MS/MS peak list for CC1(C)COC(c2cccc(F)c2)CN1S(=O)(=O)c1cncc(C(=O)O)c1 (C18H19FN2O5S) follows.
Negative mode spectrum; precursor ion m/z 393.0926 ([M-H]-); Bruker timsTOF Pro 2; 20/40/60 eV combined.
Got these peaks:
Small [0-5%]: m/z 64.9707,141.9967,265.1363,277.0455
Medium [5-30%]: m/z 95.0305,123.0245,140.9886,208.1143,329.0980,349.1042
Large [30-100%]: m/z 137.0404,272.0773,393.0931
CCS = 188.5
